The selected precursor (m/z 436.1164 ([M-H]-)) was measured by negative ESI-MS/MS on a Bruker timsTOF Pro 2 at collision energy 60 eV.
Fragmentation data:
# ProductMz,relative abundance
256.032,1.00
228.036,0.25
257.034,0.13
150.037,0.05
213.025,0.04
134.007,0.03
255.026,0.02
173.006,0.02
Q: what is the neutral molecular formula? C23H23N3O2S2. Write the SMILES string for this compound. COc1ccc(-c2cc3nc(CN(C)Cc4ccc(SC)cc4)[nH]c(=O)c3s2)cc1.
